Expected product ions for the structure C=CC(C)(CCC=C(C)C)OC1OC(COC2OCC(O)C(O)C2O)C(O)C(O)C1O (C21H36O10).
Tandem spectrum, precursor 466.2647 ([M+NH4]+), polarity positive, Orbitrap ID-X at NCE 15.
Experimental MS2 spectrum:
137.1323 999
81.0696 673
295.1027 553
115.0387 257
259.0811 192
145.0494 136
163.0600 118
133.0494 90
97.0282 90
154.1588 89
241.0708 85
127.0387 81
